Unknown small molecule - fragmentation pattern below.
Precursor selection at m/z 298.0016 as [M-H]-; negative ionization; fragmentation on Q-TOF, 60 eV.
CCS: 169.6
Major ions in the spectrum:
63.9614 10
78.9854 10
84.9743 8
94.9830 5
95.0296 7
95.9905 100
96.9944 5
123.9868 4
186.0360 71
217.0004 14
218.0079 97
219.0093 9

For [M-H]- the neutral molecule weighs 298.0016 + 1.0073 = 299.0089.
There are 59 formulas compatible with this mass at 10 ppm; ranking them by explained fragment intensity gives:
C9H11F2NO4S2 -2.9 ppm, 100%
C7H5F4N5O2S -3.8 ppm, 100%
C12H10FNO3S2 +0.9 ppm, 97%
The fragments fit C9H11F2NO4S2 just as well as C12H10FNO3S2, but the true formula is C12H10FNO3S2 (+0.9 ppm, RDBE 8).
How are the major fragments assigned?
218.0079 C11H5FNOS-, loss of CH4O2S
95.9905 C4H2NS-, loss of C8H7FO3S
95.0296 C6H4F-, loss of C6H5NO3S2
78.9854 CH3O2S-, loss of C11H6FNOS
63.9614 O2S-, loss of C12H9FNOS
Cleavage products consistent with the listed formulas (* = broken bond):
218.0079 *c1ccsc1NC(=O)c1cccc(F)c1
95.9905 *Nc1sccc1*
95.0296 *c1cccc(F)c1
78.9854 *S(C)(=O)=O
In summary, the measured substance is CS(=O)(=O)c1ccsc1NC(=O)c1cccc(F)c1, of composition C12H10FNO3S2.
